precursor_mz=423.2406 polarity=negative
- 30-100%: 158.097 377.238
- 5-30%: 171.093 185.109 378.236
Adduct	[M+HCOO]-
Candidate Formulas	C20H39FOS2 (-0.6 ppm), C23H30N4O (+1.2 ppm), C20H31FN4O2 (-1.9 ppm), C21H35N2O2P (-3.2 ppm), C19H38O5S (-4.2 ppm); 29 CHNOPSFCl formulas within 10 ppm
Formula	C23H30N4O
Fragments	377.238 C23H29N4O-; 185.109 C12H13N2-; 171.093 C11H11N2-; 158.097 C11H12N-
Neutral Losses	CH2O2 (formic acid from the adduct) to 377.238
Smiles	CC1(C)CC(NC(=O)NCC2CCN(c3ccncc3)CC2)c2ccccc21
Instrument	Bruker timsTOF Pro 2
Collision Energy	40 eV
Ccs	230.9
